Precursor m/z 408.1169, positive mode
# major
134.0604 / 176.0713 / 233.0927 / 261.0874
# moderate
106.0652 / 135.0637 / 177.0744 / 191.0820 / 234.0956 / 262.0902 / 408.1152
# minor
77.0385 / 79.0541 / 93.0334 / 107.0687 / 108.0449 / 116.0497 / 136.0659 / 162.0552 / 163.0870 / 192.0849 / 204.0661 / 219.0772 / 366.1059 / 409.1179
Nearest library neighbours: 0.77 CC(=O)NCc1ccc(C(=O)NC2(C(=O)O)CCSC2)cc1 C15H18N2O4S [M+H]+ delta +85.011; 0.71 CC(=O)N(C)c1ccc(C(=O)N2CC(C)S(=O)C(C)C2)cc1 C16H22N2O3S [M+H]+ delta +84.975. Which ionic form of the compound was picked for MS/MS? [M+H]+. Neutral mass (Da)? 407.1093. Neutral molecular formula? C19H16F3N3O4. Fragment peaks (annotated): 261.0874 C13H13N2O4+; 191.0820 C10H11N2O2+; 134.0604 C8H8NO+; 106.0652 C7H8N+. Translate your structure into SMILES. c1(F)c(NC(=O)CNC(=O)C2CN(C(C)=O)c3ccccc3O2)ccc(F)c1F. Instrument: Bruker timsTOF Pro 2. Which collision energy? 20/40/60 eV combined. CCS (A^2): 182.9.
